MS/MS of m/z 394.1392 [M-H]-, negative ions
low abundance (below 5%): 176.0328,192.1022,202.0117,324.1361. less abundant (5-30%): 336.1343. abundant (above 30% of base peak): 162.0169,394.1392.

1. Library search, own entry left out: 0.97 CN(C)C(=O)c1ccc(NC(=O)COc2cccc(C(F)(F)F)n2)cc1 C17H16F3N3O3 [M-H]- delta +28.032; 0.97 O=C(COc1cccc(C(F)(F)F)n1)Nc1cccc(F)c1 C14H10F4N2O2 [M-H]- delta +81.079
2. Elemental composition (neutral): C19H20F3N3O3
3. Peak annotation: 336.1343 C19H18N3O3-; 324.1361 C18H18N3O3-; 162.0169 C6H3F3NO-
4. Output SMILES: CCN(CC)C(=O)c1ccc(NC(=O)COc2cccc(C(F)(F)F)n2)cc1
5. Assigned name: N,N-diethyl-4-(2-{[6-(trifluoromethyl)pyridin-2-yl]oxy}acetamido)benzamide
6. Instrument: Bruker timsTOF Pro 2
7. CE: 20 eV
8. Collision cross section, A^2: 200.4
